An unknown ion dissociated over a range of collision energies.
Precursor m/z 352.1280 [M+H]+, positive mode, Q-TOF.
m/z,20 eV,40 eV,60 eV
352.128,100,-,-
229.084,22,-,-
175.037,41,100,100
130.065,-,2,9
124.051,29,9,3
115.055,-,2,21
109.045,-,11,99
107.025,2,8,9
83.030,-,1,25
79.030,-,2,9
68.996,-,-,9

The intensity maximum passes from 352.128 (C17H17F3N3O2+) at low energy to 175.037 (C8H6F3O+) at high energy.
Fragmentation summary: 229.084 C12H12F3O+, 175.037 C8H6F3O+, 115.055 C9H7+
What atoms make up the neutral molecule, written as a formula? C17H16F3N3O2
Structure, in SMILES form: O=C(NCC1(c2cccc(OC(F)(F)F)c2)CCC1)c1cccnn1
